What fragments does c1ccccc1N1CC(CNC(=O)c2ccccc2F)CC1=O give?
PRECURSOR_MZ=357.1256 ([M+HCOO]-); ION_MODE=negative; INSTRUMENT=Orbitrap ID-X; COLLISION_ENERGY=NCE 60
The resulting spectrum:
# > 30 %
44.9976
# 5–30 %
95.0295 / 41.9980 [CNO-]
# ≤ 5 %
75.0233
